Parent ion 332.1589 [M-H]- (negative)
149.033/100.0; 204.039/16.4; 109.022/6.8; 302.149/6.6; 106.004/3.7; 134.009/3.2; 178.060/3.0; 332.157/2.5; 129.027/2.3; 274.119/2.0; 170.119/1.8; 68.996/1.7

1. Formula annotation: C15H22F3N3O2
2. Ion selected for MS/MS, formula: C15H21F3N3O2-
3. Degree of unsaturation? 5
4. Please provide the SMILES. CC(C)C1OCCCC1C(=O)NCc1cn(C)nc1C(F)(F)F
5. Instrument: Bruker timsTOF Pro 2
6. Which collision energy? 40 eV
7. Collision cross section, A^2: 178.4
